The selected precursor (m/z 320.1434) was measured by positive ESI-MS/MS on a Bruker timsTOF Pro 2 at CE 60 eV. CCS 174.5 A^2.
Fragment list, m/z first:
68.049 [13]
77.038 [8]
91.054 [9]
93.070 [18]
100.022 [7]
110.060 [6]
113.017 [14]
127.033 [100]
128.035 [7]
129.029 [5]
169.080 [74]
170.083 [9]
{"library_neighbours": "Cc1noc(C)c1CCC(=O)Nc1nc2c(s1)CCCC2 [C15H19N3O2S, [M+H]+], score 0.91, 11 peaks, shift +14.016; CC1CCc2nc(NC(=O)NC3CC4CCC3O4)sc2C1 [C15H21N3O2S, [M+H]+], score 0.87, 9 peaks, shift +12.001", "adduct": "[M+H]+", "neutral_mass": "319.1354", "candidate_formulas": "C12H24ClF2NO4 (-0.2 ppm), C11H24F3N3S2 (-0.8 ppm), C16H21N3O2S (+2.1 ppm), C13H19F2N3O4 (+5.5 ppm), C18H19F2NO2 (-7.1 ppm); 43 CHNOPSFCl formulas within 10 ppm", "formula": "C16H21N3O2S", "rdbe": "8", "smiles": "Cc1noc(C)c1CCC(=O)Nc1nc2c(s1)CC(C)CC2"}
